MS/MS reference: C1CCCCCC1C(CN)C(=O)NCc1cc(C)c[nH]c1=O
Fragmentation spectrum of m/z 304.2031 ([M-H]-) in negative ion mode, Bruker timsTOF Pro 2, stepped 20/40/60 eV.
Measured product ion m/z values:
MAJOR (30-100%) | 154.124	183.151	304.203
MODERATE (5-30%) | 137.071
Ion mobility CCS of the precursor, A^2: 186.1
